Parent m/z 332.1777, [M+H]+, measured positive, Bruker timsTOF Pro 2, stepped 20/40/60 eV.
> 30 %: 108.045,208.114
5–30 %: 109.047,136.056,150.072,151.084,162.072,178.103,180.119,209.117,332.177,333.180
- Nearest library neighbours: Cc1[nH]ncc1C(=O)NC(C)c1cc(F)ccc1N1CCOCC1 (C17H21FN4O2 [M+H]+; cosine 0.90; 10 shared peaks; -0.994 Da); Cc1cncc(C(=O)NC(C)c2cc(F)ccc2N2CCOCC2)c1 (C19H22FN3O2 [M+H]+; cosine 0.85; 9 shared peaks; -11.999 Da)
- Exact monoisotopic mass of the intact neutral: 331.1696
- Which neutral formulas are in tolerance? C18H22FN3O2 (+2.5 ppm), C8H20F3N9O2 (+3.7 ppm), C9H26ClN7O4 (-9.2 ppm), C16H21F4N3 (+9.9 ppm); 38 CHNOPSFCl formulas within 10 ppm
- Formula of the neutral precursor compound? C18H22FN3O2
- Notes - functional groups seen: amide, aniline nitrogen, benzene ring, morpholine, aryl fluoride
- Compound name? N-{1-[5-fluoro-2-(morpholin-4-yl)phenyl]ethyl}-2-methyl-1H-pyrrole-3-carboxamide
- 2D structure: Cc1[nH]ccc1C(=O)NC(C)c1cc(F)ccc1N1CCOCC1
